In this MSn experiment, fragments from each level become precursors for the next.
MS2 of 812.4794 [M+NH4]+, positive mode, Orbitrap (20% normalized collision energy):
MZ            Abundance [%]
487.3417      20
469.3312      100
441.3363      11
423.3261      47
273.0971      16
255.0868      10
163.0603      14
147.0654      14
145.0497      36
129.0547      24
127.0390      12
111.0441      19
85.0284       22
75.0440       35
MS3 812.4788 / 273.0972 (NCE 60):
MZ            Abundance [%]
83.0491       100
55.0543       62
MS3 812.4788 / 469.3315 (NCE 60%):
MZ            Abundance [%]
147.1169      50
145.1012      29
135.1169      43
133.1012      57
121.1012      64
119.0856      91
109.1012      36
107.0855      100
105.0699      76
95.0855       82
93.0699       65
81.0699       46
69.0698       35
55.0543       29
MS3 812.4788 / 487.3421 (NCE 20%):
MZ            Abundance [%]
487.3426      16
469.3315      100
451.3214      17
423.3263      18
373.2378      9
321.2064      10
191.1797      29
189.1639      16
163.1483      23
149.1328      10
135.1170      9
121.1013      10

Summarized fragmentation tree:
C42H70NO14+, minus C30H53NO7 gives C12H17O7+
C42H70NO14+, minus C12H25NO10 gives C30H45O4+
C42H70NO14+, minus C12H23NO9 gives C30H47O5+
formula: C42H66O14
class: Prenol lipids / Terpene glycosides
np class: Terpenoids / Triterpenoids / Ursane and Taraxastane triterpenoids
name: Quinovic acid glycoside 2
smiles: C12C3=CCC4C5(C)CCC(OC6OC(C)C(O)C(OC7OC(CO)C(O)C(O)C7O)C6O)C(C)(C)C5CCC4(C)C3(C(=O)O)CCC1(C(=O)O)CCC(C)C2C
main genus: Uncaria
